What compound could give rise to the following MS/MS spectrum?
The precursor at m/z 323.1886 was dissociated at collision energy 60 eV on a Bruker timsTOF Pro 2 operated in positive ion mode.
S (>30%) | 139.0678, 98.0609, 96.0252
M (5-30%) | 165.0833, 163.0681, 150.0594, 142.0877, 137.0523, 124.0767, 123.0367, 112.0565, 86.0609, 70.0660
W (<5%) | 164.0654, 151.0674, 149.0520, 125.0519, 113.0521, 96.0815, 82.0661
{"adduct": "[M+H]+", "precursor_ion": "C16H24FN4O2+", "fragments": "139.0678 C7H8FN2+, 98.0609 C5H8NO+, 96.0252 C5H3FN+", "formula": "C16H23FN4O2", "rdbe": "7", "groups": "lactam; alcohol; tertiary amine; pyridine; piperazine; aryl fluoride", "smiles": "O=C1CCCN1CC(O)CN1CCN(c2ccc(F)cn2)CC1"}
